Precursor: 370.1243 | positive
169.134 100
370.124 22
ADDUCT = [M+H]+
NEUTRAL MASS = 369.1164
FORMULA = C15H24BrN5O
FRAGMENTS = 169.134 C9H17N2O+
RDBE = 6
SMILES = CC(NC(=O)NCC1CCCCN(C)C1)c1ncc(Br)cn1
INSTRUMENT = Bruker timsTOF Pro 2
COLLISION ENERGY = 20 eV
CCS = 182.3
